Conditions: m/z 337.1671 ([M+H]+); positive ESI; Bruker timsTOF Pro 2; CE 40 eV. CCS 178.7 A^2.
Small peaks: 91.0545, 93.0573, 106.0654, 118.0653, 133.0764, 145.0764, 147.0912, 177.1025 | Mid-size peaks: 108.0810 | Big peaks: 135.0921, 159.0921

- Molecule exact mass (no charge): 336.1586
- Write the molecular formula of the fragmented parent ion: C19H21N4O2+
- Major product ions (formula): 177.1025 C10H13N2O+; 159.0921 C10H11N2+; 135.0921 C8H11N2+; 133.0764 C8H9N2+; 118.0653 C8H8N+; 108.0810 C7H10N+
- What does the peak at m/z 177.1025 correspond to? C10H13N2O+
- Lost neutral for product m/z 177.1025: C9H8N2O
- Provide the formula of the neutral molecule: C19H20N4O2
- Anyone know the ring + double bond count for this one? 12
- Which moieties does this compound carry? amide, aniline nitrogen, benzene ring
- Report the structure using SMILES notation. CC(=O)Nc1ccc(C)cc1NCc1nc(-c2cccc(C)c2)no1
- Any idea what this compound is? N-[4-methyl-2-({[3-(3-methylphenyl)-1,2,4-oxadiazol-5-yl]methyl}amino)phenyl]acetamide
